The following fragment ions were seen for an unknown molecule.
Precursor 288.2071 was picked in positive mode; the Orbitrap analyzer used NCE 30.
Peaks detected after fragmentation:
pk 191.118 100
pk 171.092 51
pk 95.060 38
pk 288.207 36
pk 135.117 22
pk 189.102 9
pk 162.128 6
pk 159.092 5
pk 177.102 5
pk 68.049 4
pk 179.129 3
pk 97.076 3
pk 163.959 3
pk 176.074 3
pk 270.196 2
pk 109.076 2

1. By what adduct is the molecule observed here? [M+H]+
2. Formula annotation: C17H25N3O
3. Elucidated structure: C1CCC(CN2Cc3cccnc3N3CC(O)CC3C2)C1
